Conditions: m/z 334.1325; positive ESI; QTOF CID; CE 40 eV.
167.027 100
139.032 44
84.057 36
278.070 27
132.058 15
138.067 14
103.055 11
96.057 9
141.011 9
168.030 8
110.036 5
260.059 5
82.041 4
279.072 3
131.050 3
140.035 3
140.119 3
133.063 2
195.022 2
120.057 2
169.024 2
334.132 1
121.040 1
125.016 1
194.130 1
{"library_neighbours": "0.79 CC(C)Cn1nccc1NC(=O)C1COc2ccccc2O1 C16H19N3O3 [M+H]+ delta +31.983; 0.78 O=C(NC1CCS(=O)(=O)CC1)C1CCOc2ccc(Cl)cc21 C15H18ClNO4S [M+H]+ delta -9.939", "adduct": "[M+H]+", "formula": "C17H20ClN3O2", "fragments": "167.027 C9H8ClO+; 139.032 C8H8Cl+; 84.057 C3H6N3+", "groups": "amide, benzene ring, pyrazole, aryl chloride", "smiles": "n1(CC(C)C)cc(NC(=O)C2COc3ccc(Cl)cc3C2)cn1", "name": "6-chloro-N-[1-(2-methylpropyl)-1H-pyrazol-4-yl]-3,4-dihydro-2H-1-benzopyran-3-carboxamide"}
